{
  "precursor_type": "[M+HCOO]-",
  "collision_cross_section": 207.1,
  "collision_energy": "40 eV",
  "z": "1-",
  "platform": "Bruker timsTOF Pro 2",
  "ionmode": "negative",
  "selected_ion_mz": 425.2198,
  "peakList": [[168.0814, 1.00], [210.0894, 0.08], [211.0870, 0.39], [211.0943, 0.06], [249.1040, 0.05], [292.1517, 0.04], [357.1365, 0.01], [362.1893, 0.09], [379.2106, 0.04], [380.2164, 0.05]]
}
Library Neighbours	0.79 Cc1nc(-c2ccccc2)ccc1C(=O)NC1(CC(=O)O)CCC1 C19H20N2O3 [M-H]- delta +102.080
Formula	C22H28N4O2
Groups	amide, primary amine, benzene ring, pyridine, piperidine
Smiles	Cc1ccc(-c2cncc(C(=O)N3CCCCC3CNC(=O)CCN)c2)cc1
